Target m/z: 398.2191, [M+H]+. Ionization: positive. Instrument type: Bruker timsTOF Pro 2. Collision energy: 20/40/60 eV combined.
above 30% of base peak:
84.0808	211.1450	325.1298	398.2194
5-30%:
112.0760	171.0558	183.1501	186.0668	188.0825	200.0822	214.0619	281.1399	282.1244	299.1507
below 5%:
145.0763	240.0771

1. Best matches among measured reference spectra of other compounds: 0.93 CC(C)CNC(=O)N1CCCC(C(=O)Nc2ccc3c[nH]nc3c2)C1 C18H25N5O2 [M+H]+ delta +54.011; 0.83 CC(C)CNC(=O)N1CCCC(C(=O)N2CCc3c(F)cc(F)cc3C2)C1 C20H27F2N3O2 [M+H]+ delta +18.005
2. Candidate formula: C21H27N5O3
3. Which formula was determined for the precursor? C21H28N5O3+
4. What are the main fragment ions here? 325.1298 C17H17N4O3+; 299.1507 C16H19N4O2+; 214.0619 C11H8N3O2+; 211.1450 C11H19N2O2+; 188.0825 C10H10N3O+; 186.0668 C10H8N3O+; 112.0760 C6H10NO+; 84.0808 C5H10N+
5. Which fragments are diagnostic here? 84.0808 = tetrahydropyridinium (piperidine type)
6. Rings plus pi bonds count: 11
7. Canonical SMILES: c1ccnc(Oc2ccc(NC(=O)C3CCCN(C(=O)NCC(C)C)C3)cc2)n1
